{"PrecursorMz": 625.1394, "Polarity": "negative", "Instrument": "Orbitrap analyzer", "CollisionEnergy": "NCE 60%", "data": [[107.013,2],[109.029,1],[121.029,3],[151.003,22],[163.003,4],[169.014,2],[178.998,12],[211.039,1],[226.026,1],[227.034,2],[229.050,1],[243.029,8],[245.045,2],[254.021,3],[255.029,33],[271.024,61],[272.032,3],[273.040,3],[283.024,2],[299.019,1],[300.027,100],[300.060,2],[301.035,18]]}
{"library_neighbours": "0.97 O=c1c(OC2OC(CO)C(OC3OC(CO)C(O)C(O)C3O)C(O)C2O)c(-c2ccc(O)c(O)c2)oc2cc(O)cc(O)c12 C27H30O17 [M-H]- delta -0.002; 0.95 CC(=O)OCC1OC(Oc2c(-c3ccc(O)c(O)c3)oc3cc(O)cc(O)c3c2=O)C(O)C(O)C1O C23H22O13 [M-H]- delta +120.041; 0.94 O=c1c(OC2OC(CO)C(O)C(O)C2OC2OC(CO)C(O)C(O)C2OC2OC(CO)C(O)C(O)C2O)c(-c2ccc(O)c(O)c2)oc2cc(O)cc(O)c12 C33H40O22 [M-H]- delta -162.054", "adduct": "[M-H]-", "candidate_formulas": "C21H32Cl2F4N6O5S (-0.2 ppm), C41H20F6 (-0.4 ppm), C31H34Cl2F2O5S (-0.8 ppm), C30H26ClF3N6O2S (-1.9 ppm), C27H30O17 (-2.6 ppm); 567 CHNOPSFCl formulas within 5 ppm", "formula": "C27H30O17", "diagnostic_ions": "151.003 = flavonoid A-ring RDA ion (1,3A-)", "rdbe": "13", "np_class": "Shikimates and Phenylpropanoids; Flavonoids", "groups": "phenol, alcohol, glycoside, benzene ring", "smiles": "O=c1c(OC2OC(COC3OC(CO)C(O)C(O)C3O)C(O)C(O)C2O)c(-c2ccc(O)c(O)c2)oc2cc(O)cc(O)c12", "name": "Quercetin 3-gentiobioside"}
